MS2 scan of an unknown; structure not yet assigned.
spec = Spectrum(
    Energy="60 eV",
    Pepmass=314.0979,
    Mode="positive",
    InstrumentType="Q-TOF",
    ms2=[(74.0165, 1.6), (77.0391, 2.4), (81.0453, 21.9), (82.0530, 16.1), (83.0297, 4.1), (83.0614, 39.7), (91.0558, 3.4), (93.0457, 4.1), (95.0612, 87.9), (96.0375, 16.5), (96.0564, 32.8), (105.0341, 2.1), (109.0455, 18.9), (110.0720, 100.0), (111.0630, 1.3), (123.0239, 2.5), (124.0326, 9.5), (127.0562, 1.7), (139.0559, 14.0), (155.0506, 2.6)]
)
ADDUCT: [M+H]+
PRECURSOR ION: C13H17FN3O3S+
FRAGMENTS: 109.0455 C7H6F+; 83.0614 C4H7N2+; 81.0453 C4H5N2+
DIAGNOSTIC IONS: 109.0455 = fluorobenzyl, 77.0391 = phenyl
FORMULA: C13H16FN3O3S
RDBE: 7
GROUPS: methoxy; sulfonamide; benzene ring; pyrazole; aryl fluoride
SMILES: COc1ccc(S(=O)(=O)NCc2ccnn2C)c(C)c1F
